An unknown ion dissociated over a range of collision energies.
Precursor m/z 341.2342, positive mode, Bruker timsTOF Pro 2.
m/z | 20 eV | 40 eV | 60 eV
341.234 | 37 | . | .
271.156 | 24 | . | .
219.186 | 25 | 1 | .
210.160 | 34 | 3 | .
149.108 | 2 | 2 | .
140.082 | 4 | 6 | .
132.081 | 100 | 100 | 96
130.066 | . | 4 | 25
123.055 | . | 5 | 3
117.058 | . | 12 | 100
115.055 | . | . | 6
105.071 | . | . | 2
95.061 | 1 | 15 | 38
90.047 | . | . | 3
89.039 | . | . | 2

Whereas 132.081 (C9H10N+) is the most intense fragment under gentle conditions, 117.058 (C8H7N+) prevails under harsh ones.
Adduct: [M+H]+
Fragments: 271.156 C15H19N4O+; 219.186 C14H23N2+; 210.160 C11H20N3O+; 132.081 C9H10N+; 130.066 C9H8N+; 117.058 C8H7N+; 95.061 C5H7N2+
Formula: C20H28N4O
Smiles: CCC(CC)N(C(=O)Cc1cnn(C)c1)C1CCCc2cccnc21
